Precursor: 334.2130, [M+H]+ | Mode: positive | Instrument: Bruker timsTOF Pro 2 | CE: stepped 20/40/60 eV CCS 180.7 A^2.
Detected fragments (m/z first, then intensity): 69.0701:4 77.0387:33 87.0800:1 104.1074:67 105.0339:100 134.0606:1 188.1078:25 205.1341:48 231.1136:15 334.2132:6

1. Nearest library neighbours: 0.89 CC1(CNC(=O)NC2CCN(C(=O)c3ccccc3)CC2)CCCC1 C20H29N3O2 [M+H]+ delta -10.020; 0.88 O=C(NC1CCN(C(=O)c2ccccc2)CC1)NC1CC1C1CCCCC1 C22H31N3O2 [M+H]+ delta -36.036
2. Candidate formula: C18H27N3O3
3. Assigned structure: CC(C)C(CO)NC(=O)NC1CCN(C(=O)c2ccccc2)CC1
